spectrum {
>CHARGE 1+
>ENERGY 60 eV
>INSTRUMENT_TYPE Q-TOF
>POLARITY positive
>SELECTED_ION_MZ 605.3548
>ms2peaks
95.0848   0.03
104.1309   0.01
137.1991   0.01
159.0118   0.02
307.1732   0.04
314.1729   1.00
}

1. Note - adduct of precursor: [2M+Na]+
2. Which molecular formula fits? C17H25NO3
3. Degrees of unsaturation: 6
4. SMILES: o1ccc(C(=O)N2CCCCC(CCOC)C2)c1C1CC1
